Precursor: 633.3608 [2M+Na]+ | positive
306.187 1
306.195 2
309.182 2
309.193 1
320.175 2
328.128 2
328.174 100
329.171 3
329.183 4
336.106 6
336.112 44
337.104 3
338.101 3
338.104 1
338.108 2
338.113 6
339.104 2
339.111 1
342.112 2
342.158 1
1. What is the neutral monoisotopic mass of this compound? 305.1852
2. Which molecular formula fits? C15H23N5O2
3. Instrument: Bruker timsTOF Pro 2
4. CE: 20 eV
5. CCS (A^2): 246.9
